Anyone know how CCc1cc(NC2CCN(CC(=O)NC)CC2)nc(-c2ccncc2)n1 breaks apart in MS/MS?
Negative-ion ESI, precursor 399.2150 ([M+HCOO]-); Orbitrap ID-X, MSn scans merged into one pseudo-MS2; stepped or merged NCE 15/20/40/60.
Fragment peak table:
**above 30% of base peak** 199.099 [C11H11N4-]	353.209 [C19H25N6O-]
**5-30%** 44.998	184.075 [C10H8N4-]	294.172 [C17H20N5-]
**below 5%** 40.019 [C2H2N-]	65.014 [C3HN2-]	145.052	198.104 [C12H12N3-]
